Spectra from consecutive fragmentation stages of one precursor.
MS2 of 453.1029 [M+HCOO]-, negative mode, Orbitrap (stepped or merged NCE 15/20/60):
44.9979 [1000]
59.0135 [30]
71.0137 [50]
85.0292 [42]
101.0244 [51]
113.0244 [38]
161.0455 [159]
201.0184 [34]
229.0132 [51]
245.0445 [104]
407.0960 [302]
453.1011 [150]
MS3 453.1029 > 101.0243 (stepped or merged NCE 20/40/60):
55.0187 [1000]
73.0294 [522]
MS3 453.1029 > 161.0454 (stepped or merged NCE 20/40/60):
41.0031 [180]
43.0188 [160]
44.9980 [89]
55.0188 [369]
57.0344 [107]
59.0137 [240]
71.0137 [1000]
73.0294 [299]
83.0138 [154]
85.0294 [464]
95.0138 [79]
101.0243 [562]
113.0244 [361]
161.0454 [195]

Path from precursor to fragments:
C20H21O12- -(C16H16O9)-> C4H5O3-
C20H21O12- -(C14H12O7)-> C6H9O5-
Candidate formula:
C19H20O10
Assign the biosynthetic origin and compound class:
Polyketides / Chromanes / Chromones
Structure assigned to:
Khelloside
Compound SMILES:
COc1c2ccoc2cc2oc(COC3OC(CO)C(O)C(O)C3O)cc(=O)c12
Predominant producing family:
Apiaceae
